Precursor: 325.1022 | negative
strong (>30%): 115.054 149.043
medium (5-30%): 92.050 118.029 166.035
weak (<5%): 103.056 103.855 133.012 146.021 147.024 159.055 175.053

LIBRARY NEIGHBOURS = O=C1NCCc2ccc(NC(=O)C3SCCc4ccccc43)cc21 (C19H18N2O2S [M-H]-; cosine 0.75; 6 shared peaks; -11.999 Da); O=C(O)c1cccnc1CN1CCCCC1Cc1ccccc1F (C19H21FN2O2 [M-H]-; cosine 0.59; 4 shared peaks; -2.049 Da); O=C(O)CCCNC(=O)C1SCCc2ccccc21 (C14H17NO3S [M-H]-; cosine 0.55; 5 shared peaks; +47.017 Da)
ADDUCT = [M-H]-
FORMULA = C18H18N2O2S
SMILES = CNC(=O)c1cccc(NC(=O)C2SCCc3ccccc32)c1
INSTRUMENT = Bruker timsTOF Pro 2
COLLISION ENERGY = 60 eV
CCS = 183.2
